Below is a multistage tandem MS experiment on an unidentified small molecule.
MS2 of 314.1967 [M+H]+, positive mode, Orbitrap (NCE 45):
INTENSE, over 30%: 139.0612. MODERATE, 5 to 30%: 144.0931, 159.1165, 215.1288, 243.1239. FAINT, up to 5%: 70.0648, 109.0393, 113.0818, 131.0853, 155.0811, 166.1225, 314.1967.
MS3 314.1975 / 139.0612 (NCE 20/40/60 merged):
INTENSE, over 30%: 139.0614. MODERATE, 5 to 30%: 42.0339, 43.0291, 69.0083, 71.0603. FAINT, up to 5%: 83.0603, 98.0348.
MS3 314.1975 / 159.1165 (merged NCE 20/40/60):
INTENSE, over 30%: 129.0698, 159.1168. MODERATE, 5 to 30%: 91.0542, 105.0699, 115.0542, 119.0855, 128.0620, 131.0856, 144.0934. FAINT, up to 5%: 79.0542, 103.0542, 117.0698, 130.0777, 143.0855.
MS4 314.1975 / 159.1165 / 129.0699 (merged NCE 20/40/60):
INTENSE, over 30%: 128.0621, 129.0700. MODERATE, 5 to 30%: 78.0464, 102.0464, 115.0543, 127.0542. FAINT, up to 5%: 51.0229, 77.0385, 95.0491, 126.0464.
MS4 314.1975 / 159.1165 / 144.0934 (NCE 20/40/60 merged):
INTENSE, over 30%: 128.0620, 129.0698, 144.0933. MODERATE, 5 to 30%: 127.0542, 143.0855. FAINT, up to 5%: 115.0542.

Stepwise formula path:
C17H24N5O+, minus C12H17N gives C5H7N4O+
C17H24N5O+, minus C5H9N5O gives C12H15+, minus C2H6 gives C10H9+
C17H24N5O+, minus C5H9N5O gives C12H15+, minus CH3 gives C11H12+
formula: C17H23N5O
smiles: n1c(NC(=O)N2CCC(c3ccc(C)cc3C)C2)nc(C)n1C
